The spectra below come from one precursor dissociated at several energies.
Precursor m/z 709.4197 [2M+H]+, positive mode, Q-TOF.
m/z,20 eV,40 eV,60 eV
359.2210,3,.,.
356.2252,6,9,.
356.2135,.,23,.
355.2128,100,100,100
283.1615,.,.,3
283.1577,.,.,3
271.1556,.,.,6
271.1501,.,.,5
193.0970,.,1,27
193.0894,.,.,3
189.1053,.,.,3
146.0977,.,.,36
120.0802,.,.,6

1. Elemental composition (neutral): C20H26N4O2
2. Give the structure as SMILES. Cc1c(C(=O)N2CCCC(c3ccncc3)C2)cnn1C1CCOCC1
3. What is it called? 4-{1-[5-methyl-1-(oxan-4-yl)-1H-pyrazole-4-carbonyl]piperidin-3-yl}pyridine
